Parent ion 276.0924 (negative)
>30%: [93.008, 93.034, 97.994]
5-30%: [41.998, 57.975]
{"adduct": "[M-H]-", "candidate_formulas": "C12H15N5OS (-0.2 ppm), C11H17ClFN3O2 (+1.2 ppm), C9H13F2N5O3 (+3.7 ppm); 13 CHNOPSFCl formulas within 5 ppm", "formula": "C12H15N5OS", "smiles": "N(Cc1ccnn1C)C(=O)c1cnc(NC2CC2)s1", "instrument": "Orbitrap ID-X", "collision_energy": "NCE 60"}
